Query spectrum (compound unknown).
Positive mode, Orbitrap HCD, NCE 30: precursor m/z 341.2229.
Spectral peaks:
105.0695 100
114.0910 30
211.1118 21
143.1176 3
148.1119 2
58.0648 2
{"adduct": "[M+H]+", "formula": "C21H28N2O2", "smiles": "C1COCCN1CCNCc1ccccc1OCc1ccc(C)cc1"}
